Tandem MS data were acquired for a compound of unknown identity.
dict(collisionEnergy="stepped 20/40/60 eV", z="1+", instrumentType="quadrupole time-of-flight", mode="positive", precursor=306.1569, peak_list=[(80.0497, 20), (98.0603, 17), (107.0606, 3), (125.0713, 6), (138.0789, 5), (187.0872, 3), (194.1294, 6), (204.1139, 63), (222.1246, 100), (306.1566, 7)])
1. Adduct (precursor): [M+H]+
2. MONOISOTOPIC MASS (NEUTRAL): 305.1488
3. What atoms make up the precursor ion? C14H20N5O3+
4. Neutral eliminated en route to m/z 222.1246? C3H4N2O
5. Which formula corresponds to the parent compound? C14H19N5O3
6. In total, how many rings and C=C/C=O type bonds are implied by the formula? 8
7. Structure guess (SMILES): CCc1cc(O)nc(CN2CC(O)CC2c2nc(C)no2)n1
